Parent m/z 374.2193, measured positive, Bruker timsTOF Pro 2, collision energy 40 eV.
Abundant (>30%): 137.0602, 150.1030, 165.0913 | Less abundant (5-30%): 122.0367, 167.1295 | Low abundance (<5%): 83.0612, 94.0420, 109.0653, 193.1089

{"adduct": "[M+H]+", "neutral_mass": "373.2114", "formula": "C19H27N5O3", "smiles": "CCOc1cc(CNC(=O)NC2CCCn3nc(CC)nc32)ccc1OC"}
